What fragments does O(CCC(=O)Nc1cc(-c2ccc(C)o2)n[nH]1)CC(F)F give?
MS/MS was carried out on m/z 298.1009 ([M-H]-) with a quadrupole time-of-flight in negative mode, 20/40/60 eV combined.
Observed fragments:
[120.057,130][C6H6N3-] [146.036,112][C7H4N3O-] [162.067,390][C8H8N3O-] [174.067,239][C9H8N3O-] [188.047,185][C9H6N3O2-] [216.078,1000][C11H10N3O2-] [298.100,795][C13H14F2N3O3-]
CCS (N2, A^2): 193.5
